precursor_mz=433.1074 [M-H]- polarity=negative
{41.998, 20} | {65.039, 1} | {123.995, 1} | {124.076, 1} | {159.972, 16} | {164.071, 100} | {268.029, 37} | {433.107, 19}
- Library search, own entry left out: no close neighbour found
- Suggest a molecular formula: C22H24Cl2N2O3
- Characteristic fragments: 41.998 = cyanate
- Annotated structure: O=C(Nc1ccc(Cl)c(Cl)c1)C1CCC(N2C(=O)C3C4CCC(C4)C3C2=O)CC1
- Which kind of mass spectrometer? Orbitrap ID-X, MSn scans merged into one pseudo-MS2
- CE: merged NCE 20/40/60
